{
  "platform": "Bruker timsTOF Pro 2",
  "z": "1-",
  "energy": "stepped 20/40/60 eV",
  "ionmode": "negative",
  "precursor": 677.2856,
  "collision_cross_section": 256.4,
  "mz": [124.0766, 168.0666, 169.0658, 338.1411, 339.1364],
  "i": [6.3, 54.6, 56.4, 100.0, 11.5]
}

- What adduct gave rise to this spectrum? [2M-H]-
- Assigned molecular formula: C20H21NO4
- Label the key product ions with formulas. 338.1411 C20H20NO4-, 169.0658 C12H9O-, 168.0666 C8H10NO3-, 124.0766 C7H10NO-
- Structure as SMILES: O=C(O)C1CCN(C(=O)CCOc2ccccc2-c2ccccc2)C1
